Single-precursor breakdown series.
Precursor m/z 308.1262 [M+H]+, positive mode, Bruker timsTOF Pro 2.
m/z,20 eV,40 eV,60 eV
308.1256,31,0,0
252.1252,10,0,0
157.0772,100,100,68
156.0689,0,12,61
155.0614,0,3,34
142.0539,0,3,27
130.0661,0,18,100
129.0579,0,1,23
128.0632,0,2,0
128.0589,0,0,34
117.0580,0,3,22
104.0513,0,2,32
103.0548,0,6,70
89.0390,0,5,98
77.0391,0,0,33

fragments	157.0772 C10H9N2+; 156.0689 C10H8N2+; 155.0614 C10H7N2+; 142.0539 C9H6N2+; 89.0390 C7H5+; 77.0391 C6H5+
formula	C15H13N7O
smiles	c1ccc(Cn2nnc3c(cnn3C)c2=O)cc1-n1cccn1
